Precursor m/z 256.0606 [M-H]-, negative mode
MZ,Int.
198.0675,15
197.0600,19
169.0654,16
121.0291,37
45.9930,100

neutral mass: 257.0688
candidate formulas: C9H11F4NO3 (+1.4 ppm), C12H13F2NOS (-2.8 ppm), C5H10F3N7S (+3.2 ppm), C14H11NO4 (-3.6 ppm), C7H16FN3O2S2 (+4.2 ppm); 13 CHNOPSFCl formulas within 5 ppm
formula: C14H11NO4
name: 5-benzyl-2-hydroxy-3-nitrobenzaldehyde
smiles: O=Cc1cc(Cc2ccccc2)cc([N+](=O)[O-])c1O
instrument: Orbitrap ID-X
collision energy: NCE 60
